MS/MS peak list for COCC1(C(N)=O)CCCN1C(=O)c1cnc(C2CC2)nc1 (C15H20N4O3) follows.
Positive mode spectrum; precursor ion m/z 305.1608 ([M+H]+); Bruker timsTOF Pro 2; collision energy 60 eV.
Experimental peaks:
Dominant, 30-100% | 92.050	119.061
Intermediate, 5-30% | 80.051	82.029	82.066	93.046	93.058	94.065	114.092	118.053	121.077	137.071	147.055	149.072
Minor, 0-5% | 77.039	78.034	106.066	113.072	126.080	186.104
Ion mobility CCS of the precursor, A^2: 173.4
